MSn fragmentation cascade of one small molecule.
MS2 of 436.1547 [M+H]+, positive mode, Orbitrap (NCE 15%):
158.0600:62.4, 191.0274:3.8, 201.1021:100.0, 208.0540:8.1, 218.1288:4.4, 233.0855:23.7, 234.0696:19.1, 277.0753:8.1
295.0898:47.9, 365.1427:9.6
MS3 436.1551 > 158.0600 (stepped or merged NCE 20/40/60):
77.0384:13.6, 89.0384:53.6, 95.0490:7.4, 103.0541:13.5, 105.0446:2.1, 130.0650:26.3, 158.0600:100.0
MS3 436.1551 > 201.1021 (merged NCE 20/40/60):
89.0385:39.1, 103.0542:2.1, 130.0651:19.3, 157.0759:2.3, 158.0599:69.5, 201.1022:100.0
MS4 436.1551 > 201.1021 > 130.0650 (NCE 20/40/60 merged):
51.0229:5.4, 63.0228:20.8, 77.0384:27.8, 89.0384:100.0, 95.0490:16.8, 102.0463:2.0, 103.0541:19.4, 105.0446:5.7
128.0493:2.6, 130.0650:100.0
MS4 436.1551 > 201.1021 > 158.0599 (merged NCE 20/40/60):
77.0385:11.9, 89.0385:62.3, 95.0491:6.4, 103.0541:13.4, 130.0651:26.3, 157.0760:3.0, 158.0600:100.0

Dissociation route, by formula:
C21H22N7O2S+ -(C11H14N6OS)-> C10H8NO+
C21H22N7O2S+ -(C9H9N5OS)-> C12H13N2O+ -(C3H5NO)-> C9H8N+
C21H22N7O2S+ -(C9H9N5OS)-> C12H13N2O+ -(C2H5N)-> C10H8NO+
Which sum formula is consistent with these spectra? C21H21N7O2S. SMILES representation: Cn1c(C(=O)NCCNC(=O)c2c(-n3cnnn3)sc3c2CCC3)cc2ccccc21.
